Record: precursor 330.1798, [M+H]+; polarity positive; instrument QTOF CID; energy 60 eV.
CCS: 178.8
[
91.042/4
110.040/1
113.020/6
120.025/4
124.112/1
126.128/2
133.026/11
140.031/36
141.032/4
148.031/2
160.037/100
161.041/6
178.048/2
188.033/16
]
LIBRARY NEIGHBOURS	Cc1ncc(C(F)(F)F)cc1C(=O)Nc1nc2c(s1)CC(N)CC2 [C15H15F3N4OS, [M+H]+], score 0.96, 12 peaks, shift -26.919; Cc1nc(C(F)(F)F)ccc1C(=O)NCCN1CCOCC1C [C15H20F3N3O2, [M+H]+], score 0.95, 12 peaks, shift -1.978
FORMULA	C16H22F3N3O
SMILES	Cc1ncc(C(F)(F)F)cc1C(=O)NCC1CCCCN(C)C1
NAME	2-methyl-N-[(1-methylazepan-3-yl)methyl]-5-(trifluoromethyl)pyridine-3-carboxamide
